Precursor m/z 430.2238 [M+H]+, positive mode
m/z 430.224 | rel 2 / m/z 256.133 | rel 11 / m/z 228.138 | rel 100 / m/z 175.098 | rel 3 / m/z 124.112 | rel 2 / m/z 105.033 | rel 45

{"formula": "C25H27N5O2", "precursor_ion": "C25H28N5O2+", "smiles": "c1c(NC(=O)C2CC3CCCCC3N2C(=O)c2ccccc2)cccc1-c1nncn1C", "instrument": "Orbitrap ID-X", "collision_energy": "NCE 30"}
